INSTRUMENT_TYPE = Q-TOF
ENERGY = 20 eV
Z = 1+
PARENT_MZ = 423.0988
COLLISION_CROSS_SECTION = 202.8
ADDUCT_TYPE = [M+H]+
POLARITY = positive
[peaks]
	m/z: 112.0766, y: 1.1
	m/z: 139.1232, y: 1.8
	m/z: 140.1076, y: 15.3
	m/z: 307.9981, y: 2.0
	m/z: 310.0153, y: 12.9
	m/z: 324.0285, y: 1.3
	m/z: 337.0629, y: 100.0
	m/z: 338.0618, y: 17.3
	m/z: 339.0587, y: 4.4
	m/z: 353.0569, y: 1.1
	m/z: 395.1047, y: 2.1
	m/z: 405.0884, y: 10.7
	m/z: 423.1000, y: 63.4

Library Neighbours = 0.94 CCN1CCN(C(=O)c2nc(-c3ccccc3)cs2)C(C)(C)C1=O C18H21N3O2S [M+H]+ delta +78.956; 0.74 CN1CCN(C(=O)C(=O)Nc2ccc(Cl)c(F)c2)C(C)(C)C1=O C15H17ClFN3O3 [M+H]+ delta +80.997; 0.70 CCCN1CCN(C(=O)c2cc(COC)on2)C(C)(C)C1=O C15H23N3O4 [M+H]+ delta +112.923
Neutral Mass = 422.0912
Formula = C19H20Cl2N4O3
Fragments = 405.0884 C19H19Cl2N4O2+; 337.0629 C15H15Cl2N4O+; 310.0153 C13H10Cl2N3O2+; 140.1076 C8H14NO+
Groups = amide, lactam, benzene ring, piperazine, aryl chloride
Smiles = C1(=O)N(CC)CCN(C(=O)c2ccc(Oc3cccc(Cl)c3Cl)nn2)C1(C)C
